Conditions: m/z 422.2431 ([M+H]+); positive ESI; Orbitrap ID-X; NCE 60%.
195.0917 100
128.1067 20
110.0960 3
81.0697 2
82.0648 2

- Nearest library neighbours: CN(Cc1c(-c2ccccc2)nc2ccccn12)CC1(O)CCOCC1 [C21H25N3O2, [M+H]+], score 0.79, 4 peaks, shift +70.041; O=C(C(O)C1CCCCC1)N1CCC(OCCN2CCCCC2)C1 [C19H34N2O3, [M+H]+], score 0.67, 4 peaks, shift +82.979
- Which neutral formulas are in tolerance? C21H35F3NO2P (+0.2 ppm), C15H29F2N9O3 (-0.8 ppm), C25H31N3O3 (-1.7 ppm), C18H28FN9O2 (+2.0 ppm), C18H37ClN5O2P (-3.6 ppm); 32 CHNOPSFCl formulas within 5 ppm
- what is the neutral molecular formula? C25H31N3O3
- What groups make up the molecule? alcohol, carbamate, benzene ring, piperidine, imidazole
- Report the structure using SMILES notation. CC(C)(C)OC(=O)N1CCC(C(CO)n2c(-c3ccccc3)nc3ccccc32)CC1
